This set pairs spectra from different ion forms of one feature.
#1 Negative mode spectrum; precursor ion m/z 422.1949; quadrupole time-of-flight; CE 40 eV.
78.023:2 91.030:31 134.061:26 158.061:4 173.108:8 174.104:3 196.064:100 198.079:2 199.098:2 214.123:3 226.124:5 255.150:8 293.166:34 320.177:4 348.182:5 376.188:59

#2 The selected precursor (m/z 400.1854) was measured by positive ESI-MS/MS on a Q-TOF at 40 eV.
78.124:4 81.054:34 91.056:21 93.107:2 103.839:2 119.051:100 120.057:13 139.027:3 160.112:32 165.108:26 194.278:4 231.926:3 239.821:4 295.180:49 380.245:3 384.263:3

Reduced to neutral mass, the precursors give 377.1967 from 422.1949 as [M+HCOO]-, 377.1962 from 400.1854 as [M+Na]+.
{"formula": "C20H23N7O", "fragments": "from the [M+HCOO]- precursor, 376.188 C20H22N7O-, 255.150 C16H19N2O-, 226.124 C15H16NO-, 196.064 C10H6N5-, 134.061 C8H8NO-", "smiles": "C(=O)(NCC12CCCC1CN(c1ccc3nnnn3n1)C2)c1cccc(C)c1"}
